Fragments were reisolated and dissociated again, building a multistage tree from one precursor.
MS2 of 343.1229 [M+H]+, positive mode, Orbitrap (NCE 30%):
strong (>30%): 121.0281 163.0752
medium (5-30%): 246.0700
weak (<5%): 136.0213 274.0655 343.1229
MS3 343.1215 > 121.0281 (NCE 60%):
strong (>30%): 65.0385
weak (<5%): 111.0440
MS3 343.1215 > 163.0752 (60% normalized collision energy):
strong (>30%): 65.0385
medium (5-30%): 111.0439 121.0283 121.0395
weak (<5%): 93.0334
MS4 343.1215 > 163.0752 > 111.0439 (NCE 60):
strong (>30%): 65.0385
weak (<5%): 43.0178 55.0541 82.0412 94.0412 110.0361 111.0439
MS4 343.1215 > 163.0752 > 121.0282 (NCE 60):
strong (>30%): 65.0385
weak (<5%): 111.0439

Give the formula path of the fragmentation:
C17H19N4O2S+ -(C10H14N4S)-> C7H5O2+
C17H19N4O2S+ -(C7H8N4S)-> C10H11O2+ -(C4H4)-> C6H7O2+
C17H19N4O2S+ -(C7H8N4S)-> C10H11O2+ -(C3H6)-> C7H5O2+
- Empirical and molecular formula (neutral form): C17H18N4O2S
- Translate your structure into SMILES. CC(C)Oc1ccc(C(=O)NCc2cn(-c3ccsc3)nn2)cc1
